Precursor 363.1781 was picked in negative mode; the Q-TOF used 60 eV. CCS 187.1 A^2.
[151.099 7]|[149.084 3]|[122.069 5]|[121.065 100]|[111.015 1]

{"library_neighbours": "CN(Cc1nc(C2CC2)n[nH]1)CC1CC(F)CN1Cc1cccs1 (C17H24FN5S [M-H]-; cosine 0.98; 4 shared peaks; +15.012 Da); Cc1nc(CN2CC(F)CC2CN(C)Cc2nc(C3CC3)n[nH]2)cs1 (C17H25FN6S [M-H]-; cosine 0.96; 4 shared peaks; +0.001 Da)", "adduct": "[M-H]-", "formula": "C17H25FN6S", "rdbe": "8", "smiles": "Cc1ncsc1CN1CC(F)CC1CN(C)Cc1nc(C2CC2)n[nH]1"}
